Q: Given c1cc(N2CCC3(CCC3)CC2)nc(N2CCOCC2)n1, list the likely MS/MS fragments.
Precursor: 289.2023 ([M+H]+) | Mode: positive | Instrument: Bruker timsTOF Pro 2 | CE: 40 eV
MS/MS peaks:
* 149.0830 [10.9] C7H9N4+
* 188.1195 [3.0] C11H14N3+
* 193.1091 [11.4] C9H13N4O+
* 217.1457 [30.7] C12H17N4+
* 245.1766 [8.5] C14H21N4+
* 261.1719 [100.0] C14H21N4O+
* 289.2029 [66.2] C16H25N4O+
CCS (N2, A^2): 172.2
